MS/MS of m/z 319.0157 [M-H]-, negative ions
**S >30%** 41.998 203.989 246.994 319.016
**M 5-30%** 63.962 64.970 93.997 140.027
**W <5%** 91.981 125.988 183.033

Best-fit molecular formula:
C11H13ClN2O5S
Product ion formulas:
246.994 C8H8ClN2O3S-, 203.989 C7H7ClNO2S-, 64.970 HO2S-, 63.962 O2S-, 41.998 CNO-
Resolved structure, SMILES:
S(=O)(=O)(c1cc(Cl)cc(C(N)=O)c1)N(C)CCC(=O)O
Which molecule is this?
3-(N-methyl-3-carbamoyl-5-chlorobenzenesulfonamido)propanoic acid
Which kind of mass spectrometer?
Orbitrap ID-X, MSn scans merged into one pseudo-MS2
Which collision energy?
stepped or merged NCE 20/30/40/60
